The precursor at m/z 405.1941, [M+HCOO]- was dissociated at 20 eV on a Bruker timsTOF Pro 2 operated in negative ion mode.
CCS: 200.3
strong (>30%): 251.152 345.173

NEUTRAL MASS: 360.1962
FORMULA: C19H25FN4O2
RDBE: 9
SMILES: COc1c(C(=O)NC2CCN(Cc3ccc(F)cc3)CC2)c(C)nn1C
